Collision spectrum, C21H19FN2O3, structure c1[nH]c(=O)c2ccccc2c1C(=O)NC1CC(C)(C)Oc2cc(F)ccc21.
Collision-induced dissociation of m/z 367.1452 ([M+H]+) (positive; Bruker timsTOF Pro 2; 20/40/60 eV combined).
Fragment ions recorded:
high (over 30%)	128.0501,172.0399,189.0667,367.1459
mid (5 to 30%)	89.0393,116.0501,144.0450,146.0607,179.0876
low (up to 5%)	101.0391,125.0401,171.0563
CCS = 195.1
